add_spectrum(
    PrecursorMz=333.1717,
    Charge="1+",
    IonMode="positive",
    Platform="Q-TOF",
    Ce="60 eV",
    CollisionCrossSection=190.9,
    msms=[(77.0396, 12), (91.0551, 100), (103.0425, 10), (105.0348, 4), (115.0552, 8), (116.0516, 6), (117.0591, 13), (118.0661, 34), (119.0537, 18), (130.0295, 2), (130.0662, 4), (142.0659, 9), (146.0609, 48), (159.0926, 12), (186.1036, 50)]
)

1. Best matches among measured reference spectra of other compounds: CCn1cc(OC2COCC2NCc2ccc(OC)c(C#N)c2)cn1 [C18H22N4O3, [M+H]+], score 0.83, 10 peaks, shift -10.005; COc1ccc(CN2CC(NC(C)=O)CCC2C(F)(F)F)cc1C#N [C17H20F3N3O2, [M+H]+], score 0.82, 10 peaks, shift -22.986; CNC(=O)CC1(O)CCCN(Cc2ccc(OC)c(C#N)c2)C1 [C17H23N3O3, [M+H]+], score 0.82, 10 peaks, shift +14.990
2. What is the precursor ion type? [M+H]+
3. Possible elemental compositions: C20H20N4O (+2.1 ppm), C14H27F3O3S (+3.4 ppm), C15H26FN2O3P (-6.3 ppm), C17H30ClO2P (-8.3 ppm), C9H26ClFN8S (-8.9 ppm); 41 CHNOPSFCl formulas within 10 ppm
4. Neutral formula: C20H20N4O
5. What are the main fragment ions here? 186.1036 C11H12N3+, 159.0926 C10H11N2+, 146.0609 C9H8NO+, 118.0661 C8H8N+, 117.0591 C8H7N+, 103.0425 C7H5N+, 91.0551 C7H7+, 77.0396 C6H5+
6. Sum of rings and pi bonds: 13
7. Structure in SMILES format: COc1ccc(CNc2cc(-c3ccccc3C)nn2C)cc1C#N
